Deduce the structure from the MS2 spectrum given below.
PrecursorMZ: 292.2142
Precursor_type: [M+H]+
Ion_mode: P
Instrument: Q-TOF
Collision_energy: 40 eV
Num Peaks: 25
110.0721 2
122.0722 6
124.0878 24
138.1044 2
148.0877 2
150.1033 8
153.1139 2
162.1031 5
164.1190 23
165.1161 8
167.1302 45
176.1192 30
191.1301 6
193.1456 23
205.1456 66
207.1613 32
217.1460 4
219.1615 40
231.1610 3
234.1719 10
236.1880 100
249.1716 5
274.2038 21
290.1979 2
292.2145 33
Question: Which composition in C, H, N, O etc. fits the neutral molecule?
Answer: C15H25N5O
Question: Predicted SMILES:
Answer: CCC(=O)N1CCCC(c2cc(N3CCNCC3)[nH]n2)C1
